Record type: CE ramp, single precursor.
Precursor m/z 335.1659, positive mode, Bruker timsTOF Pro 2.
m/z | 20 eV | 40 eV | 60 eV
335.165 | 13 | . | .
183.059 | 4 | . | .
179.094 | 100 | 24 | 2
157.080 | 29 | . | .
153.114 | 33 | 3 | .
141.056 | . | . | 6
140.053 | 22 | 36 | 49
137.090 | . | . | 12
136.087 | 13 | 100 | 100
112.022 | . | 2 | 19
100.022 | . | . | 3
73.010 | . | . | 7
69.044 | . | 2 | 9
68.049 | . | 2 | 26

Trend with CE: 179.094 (C8H11N4O+) dominant early, 136.087 (C7H10N3+) dominant late.
Q: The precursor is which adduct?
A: [M+H]+
Q: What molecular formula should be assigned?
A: C15H22N6OS
Q: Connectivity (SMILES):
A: CCC(NC(=O)NC1CCCn2nc(C)nc21)c1nc(C)cs1
